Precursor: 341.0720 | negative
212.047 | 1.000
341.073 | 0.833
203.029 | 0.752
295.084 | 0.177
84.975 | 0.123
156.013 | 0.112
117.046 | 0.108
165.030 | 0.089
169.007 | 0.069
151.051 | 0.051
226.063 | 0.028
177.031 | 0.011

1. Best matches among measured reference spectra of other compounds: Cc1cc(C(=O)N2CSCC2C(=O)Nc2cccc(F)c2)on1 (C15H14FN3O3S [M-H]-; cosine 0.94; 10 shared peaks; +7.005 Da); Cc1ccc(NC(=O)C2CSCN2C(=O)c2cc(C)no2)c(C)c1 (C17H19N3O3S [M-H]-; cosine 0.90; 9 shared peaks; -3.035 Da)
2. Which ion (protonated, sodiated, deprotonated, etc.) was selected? [M-H]-
3. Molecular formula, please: C16H14N4O3S
4. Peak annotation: 295.084 C15H11N4O3-, 212.047 C11H6N3O2-, 203.029 C10H7N2OS-, 169.007 C6H5N2O2S-, 165.030 C7H5N2O3-, 156.013 C6H6NO2S-, 117.046 C7H5N2-, 84.975 C3HOS-
5. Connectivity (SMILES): o1nc(C)cc1C(=O)N1CSCC1C(=O)Nc1ccc(C#N)cc1
6. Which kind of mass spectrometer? Bruker timsTOF Pro 2
7. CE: 20 eV
8. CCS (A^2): 178.7
